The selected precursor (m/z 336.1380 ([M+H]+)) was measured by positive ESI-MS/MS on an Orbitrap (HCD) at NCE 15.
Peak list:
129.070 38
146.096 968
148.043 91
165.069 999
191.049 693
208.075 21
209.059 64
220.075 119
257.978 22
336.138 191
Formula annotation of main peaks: 220.075 C7H14N3O3S+; 191.049 C6H11N2O3S+; 165.069 C5H13N2O2S+; 148.043 C5H10NO2S+; 146.096 C10H12N+; 129.070 C10H9+. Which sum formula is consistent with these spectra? C16H21N3O3S. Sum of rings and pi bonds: 8. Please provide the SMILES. C12Cc3ccccc3C1C2NC(=O)N1CCCC1CS(N)(=O)=O.
